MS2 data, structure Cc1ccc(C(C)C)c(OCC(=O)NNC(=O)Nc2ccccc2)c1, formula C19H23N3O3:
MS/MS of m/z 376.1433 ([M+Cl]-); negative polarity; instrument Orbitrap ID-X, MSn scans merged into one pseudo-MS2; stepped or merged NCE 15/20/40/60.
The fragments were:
strong (>30%): 149.097 [C10H13O-] 221.129 [C12H17N2O2-] 340.166 [C19H22N3O3-]
weak (<5%): 41.998 [CNO-] 71.025 [C2H3N2O-] 148.113 [C10H14N-] 189.092 [C12H13O2-]
